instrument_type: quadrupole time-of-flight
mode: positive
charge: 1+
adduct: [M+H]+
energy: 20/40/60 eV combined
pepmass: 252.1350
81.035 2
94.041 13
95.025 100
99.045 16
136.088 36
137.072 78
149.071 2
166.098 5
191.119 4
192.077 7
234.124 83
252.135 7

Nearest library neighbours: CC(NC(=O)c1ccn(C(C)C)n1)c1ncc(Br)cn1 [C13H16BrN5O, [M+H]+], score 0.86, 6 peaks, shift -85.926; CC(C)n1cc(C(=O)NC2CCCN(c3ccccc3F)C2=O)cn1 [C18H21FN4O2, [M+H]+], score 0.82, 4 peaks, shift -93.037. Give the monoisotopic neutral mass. 251.1270. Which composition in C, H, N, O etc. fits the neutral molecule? C12H17N3O3. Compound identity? 1-({[1-(propan-2-yl)-1H-pyrazol-3-yl]formamido}methyl)cyclopropane-1-carboxylic acid. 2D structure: CC(C)n1ccc(C(=O)NCC2(C(=O)O)CC2)n1.
